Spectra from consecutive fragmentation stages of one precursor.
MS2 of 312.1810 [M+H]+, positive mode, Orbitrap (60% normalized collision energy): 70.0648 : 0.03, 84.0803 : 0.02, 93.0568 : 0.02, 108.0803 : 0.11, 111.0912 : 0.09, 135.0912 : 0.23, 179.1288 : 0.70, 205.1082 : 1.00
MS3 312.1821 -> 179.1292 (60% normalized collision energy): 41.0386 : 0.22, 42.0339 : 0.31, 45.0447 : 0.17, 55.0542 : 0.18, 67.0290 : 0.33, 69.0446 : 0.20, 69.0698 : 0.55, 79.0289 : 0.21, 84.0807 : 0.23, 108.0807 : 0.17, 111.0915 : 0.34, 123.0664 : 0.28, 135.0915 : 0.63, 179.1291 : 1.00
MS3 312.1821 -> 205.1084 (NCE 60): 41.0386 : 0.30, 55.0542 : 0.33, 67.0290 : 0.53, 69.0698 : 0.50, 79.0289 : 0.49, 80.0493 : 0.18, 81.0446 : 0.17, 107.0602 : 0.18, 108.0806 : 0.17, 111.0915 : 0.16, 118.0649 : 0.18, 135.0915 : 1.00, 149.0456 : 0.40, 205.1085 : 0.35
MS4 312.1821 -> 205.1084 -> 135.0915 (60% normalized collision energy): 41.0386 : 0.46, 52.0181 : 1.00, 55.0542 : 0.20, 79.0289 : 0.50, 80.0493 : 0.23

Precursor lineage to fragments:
C17H22N5O+ -(C8H7NO)-> C9H15N4+
C17H22N5O+ -(C7H9N)-> C10H13N4O+
{"formula": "C17H21N5O", "smiles": "Cc1cccc(NC(=O)Nc2cc(N3CCCCC3)ncn2)c1"}
